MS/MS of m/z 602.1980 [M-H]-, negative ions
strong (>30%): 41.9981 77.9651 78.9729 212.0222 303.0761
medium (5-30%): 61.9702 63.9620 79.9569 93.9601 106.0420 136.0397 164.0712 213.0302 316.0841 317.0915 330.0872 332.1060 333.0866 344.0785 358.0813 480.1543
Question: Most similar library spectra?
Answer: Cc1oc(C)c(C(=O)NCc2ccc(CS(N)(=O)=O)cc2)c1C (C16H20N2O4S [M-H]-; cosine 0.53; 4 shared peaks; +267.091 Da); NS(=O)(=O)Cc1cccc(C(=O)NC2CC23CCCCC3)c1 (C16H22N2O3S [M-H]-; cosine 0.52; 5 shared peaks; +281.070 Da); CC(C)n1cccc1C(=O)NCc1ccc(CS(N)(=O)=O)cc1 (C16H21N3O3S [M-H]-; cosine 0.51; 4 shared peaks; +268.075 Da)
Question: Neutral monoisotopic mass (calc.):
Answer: 603.2039
Question: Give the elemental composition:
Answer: C32H33N3O7S
Question: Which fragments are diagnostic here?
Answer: 41.9981 = cyanate
Question: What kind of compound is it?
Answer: Quinolines and derivatives / Pyrroloquinolines
Question: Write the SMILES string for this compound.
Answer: CCOc1c2c(c(OCC)c3ncccc13)CN(c1ccc(CS(=O)(=O)NC(=O)Cc3ccccc3OC)cc1C)C2=O
Question: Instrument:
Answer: Orbitrap ID-X
Question: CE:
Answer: NCE 60
